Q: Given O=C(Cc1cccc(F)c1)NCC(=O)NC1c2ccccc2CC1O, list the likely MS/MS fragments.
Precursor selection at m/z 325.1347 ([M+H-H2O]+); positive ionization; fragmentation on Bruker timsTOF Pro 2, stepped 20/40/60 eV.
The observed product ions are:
105.0705 23
109.0453 39 C7H6F+
115.0548 100 C9H7+
117.0578 8 C8H7N+
132.0814 52
133.0653 89 C9H9O+
166.0669 8 C9H9FNO+
189.1030 16
193.0780 31 C10H10FN2O+
325.1354 96 C19H18FN2O2+
